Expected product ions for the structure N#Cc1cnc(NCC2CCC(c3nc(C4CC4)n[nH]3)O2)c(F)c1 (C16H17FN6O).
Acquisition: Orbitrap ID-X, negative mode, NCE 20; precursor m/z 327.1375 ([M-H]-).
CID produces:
| m/z | rel. int. |
|---|---|
| 136.031 | 13 |
| 148.088 | 18 |
| 158.036 | 15 |
| 178.042 | 38 |
| 249.089 | 8 |
| 251.105 | 17 |
| 289.121 | 8 |
| 307.132 | 39 |
| 309.127 | 10 |
| 327.138 | 100 |
